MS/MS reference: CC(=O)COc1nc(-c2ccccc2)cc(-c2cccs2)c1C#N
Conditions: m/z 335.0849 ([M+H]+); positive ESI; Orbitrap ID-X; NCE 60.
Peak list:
intense (>30%) | 261.0476 [C16H9N2S+], 279.0585 [C16H11N2OS+]
moderate (5-30%) | 57.0333 [C3H5O+], 75.0437 [C3H7O2+], 84.0804, 221.0419 [C15H9S+], 228.0680, 234.0369 [C15H8NS+], 236.0526 [C15H10NS+], 247.0447 [C16H9NS+], 248.0525 [C16H10NS+], 264.0473 [C16H10NOS+], 291.0582 [C17H11N2OS+]
faint (<5%) | 204.0806, 266.0635 [C16H12NOS+], 292.0662 [C17H12N2OS+]
